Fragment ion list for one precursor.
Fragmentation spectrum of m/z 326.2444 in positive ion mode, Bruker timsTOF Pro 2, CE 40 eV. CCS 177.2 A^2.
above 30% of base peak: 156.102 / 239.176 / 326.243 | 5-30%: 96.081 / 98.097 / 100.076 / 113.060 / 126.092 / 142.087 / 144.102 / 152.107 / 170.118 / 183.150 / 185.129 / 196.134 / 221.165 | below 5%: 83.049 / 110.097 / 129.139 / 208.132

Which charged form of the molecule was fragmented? [M+H]+
Give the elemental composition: C17H31N3O3
Molecular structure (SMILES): CNCC1CCCN(C(=O)C2CCC(CN3CCOCC3)O2)C1
